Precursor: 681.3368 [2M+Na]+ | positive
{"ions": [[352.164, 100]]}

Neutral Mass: 329.1739
Formula: C18H23N3O3
Precursor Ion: C36H46N6NaO6+
Instrument: Bruker timsTOF Pro 2
Collision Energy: 20 eV
Ccs: 280.1
